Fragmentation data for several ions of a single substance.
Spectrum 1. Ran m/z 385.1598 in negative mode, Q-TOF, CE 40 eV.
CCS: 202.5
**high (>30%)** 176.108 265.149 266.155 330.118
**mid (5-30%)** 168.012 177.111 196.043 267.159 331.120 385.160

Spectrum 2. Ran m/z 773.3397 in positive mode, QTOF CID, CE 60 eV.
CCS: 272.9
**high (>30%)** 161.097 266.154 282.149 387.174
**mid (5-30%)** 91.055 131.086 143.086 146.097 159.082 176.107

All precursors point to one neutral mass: 386.1671 from 385.1598 as [M-H]-; 386.1662 from 773.3397 as [2M+H]+.
formula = C21H26N2O3S
fragments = from the [2M+H]+ precursor, 266.154 C18H20NO+, 161.097 C11H13O+, 146.097 C10H12N+, 143.086 C11H11+, 91.055 C7H7+
smiles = CC(C)Cc1ccccc1C(=O)NCc1ccc(S(=O)(=O)NC2CC2)cc1
name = N-{[4-(cyclopropylsulfamoyl)phenyl]methyl}-2-(2-methylpropyl)benzamide
